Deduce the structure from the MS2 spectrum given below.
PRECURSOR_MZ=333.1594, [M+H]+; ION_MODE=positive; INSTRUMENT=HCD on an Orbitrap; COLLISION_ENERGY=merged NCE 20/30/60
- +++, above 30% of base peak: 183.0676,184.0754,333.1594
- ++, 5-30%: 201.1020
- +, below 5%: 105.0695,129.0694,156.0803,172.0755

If [M+H]+ is correct, the neutral compound is 333.1594 - 1.0073 = 332.1521 Da.
Candidate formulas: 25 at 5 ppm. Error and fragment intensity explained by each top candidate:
C11H18F2N8O2 +0.1 ppm, 98%
C21H20N2O2 -1.1 ppm, 100%
C8H19F3N8O3 -3.3 ppm, 76%
C14H17FN8O +3.6 ppm, 100%
C18H21FN2O3 -4.5 ppm, 100%
Equal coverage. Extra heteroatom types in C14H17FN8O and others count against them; C21H20N2O2 stands (-1.1 ppm, RDBE 13).
Annotated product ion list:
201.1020 C12H13N2O+, loss of C9H8O
184.0754 C12H10NO+, loss of C9H11NO
183.0676 C12H9NO+, loss of C9H12NO
156.0803 C11H10N+, loss of C10H11NO2
Each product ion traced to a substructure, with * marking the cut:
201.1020 *NCc1cccc(Oc2ccccn2)c1
184.0754 *Cc1cccc(Oc2ccccn2)c1
183.0676 *Cc1cccc(Oc2ccccn2)c1
Annotated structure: 2-(3-methylphenyl)-N-{[3-(pyridin-2-yloxy)phenyl]methyl}acetamide (C21H20N2O2), Cc1cccc(CC(=O)NCc2cccc(Oc3ccccn3)c2)c1
